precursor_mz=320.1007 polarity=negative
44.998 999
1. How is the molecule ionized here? [M+HCOO]-
2. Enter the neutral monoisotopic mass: 275.1018
3. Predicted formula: C12H13N5O3
4. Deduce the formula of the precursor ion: C13H14N5O5-
5. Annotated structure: OCC1OC(n2cnc3c2ncn2ccnc32)CC1O
6. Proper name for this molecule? Ethenodeoxyadenosine
7. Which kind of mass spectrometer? Orbitrap ID-X
8. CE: NCE 20
